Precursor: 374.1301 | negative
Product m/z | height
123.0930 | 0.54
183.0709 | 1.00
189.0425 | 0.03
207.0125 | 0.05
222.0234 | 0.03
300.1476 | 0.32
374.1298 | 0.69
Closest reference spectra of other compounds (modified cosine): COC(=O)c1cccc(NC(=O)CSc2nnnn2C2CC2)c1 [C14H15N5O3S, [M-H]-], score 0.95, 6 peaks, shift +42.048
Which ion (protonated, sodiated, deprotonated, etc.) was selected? [M-H]-
Which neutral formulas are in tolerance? C15H15F2N9O (+1.6 ppm), C16H29Cl2F2NS (+2.1 ppm), C17H21N5O3S (+2.3 ppm), C19H19F2N3O3 (-5.5 ppm); 99 CHNOPSFCl formulas within 10 ppm
Deduce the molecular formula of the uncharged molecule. C17H21N5O3S
Hydrogen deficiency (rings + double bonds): 10
Annotated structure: COC(=O)c1cccc(NC(=O)CSc2nnnn2C2CCCCC2)c1
Name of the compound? methyl 3-{2-[(1-cyclohexyl-1H-1,2,3,4-tetrazol-5-yl)sulfanyl]acetamido}benzoate
Instrument: Bruker timsTOF Pro 2
Collision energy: 20 eV
CCS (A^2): 186.6
